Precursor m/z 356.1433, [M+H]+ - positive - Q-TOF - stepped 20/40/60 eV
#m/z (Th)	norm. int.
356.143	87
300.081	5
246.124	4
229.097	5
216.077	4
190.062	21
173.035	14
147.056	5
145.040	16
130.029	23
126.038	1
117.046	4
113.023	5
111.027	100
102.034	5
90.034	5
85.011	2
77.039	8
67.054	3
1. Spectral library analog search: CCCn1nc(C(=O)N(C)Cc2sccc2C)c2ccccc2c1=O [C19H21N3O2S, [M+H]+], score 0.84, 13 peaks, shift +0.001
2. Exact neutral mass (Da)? 355.1354
3. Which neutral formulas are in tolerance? C19H21N3O2S (+1.6 ppm), C11H25N5O4S2 (+3.5 ppm), C14H22ClN7S (+4.0 ppm), C11H22FN5O5S (+9.7 ppm), C18H20F3NO3 (-9.9 ppm); 72 CHNOPSFCl formulas within 10 ppm
4. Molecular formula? C19H21N3O2S
5. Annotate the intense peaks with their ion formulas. 190.062 C9H8N3O2+, 130.029 C8H4NO+, 111.027 C6H7S+
6. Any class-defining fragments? 77.039 = phenyl
7. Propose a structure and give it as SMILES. CC(C)Cn1nc(C(=O)NC(C)c2cccs2)c2ccccc2c1=O
8. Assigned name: 3-(2-methylpropyl)-4-oxo-N-[1-(thiophen-2-yl)ethyl]-3,4-dihydrophthalazine-1-carboxamide
